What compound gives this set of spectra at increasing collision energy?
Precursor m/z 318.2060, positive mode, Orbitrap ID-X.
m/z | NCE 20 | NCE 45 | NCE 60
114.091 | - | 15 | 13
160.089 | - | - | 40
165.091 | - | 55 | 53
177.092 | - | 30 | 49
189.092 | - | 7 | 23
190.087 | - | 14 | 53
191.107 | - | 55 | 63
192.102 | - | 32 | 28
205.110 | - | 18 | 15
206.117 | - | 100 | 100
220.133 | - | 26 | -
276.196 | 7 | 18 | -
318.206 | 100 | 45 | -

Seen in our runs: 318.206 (C19H28NO3+) tops the low-energy scan, 206.117 (C12H16NO2+) tops the high-energy scan.
{"adduct": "[M+H]+", "fragments": "276.196 C17H26NO2+; 220.133 C13H18NO2+; 206.117 C12H16NO2+; 205.110 C12H15NO2+; 192.102 C11H14NO2+; 191.107 C12H15O2+; 190.087 C11H12NO2+; 189.092 C12H13O2+", "formula": "C19H27NO3", "smiles": "COc1cc2c(cc1OC)C1C(CC(C)C)C(=O)CCN1CC2"}
